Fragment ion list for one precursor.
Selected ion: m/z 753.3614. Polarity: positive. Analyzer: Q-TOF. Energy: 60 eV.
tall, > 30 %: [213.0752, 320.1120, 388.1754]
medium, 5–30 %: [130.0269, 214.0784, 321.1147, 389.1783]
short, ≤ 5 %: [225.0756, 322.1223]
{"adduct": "[2M+Na]+", "formula": "C20H23N5O2", "smiles": "C1CCC(Oc2ncccc2CNC(=O)c2cnn3c(C)cc(C)nc23)C1", "name": "N-{[2-(cyclopentyloxy)pyridin-3-yl]methyl}-5,7-dimethylpyrazolo[1,5-a]pyrimidine-3-carboxamide"}
